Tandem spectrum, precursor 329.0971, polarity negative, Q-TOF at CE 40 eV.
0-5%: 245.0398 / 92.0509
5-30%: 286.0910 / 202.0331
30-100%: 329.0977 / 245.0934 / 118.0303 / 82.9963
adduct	[M-H]-
formula	C17H18N2O3S
smiles	O=C(Nc1ccc(C(=O)NC2CCOCC2)cc1)c1ccsc1
